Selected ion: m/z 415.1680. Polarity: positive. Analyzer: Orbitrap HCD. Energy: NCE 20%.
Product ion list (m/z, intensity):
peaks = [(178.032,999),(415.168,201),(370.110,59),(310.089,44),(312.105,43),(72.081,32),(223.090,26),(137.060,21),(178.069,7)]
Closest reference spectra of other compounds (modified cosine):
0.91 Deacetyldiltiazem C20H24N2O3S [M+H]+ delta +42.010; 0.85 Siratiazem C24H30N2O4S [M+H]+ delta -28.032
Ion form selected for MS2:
[M+H]+
Top-ranked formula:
C22H26N2O4S
Note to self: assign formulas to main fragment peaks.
370.110 C20H20NO4S+, 312.105 C18H18NO2S+, 310.089 C18H16NO2S+, 178.032 C9H8NOS+, 72.081 C4H10N+
Which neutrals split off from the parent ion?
C2H7N (dimethylamine or ethylamine) to 370.110
Name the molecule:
diltiazem
Candidate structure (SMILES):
COc1ccc(C2Sc3ccccc3N(CCN(C)C)C(=O)C2OC(C)=O)cc1
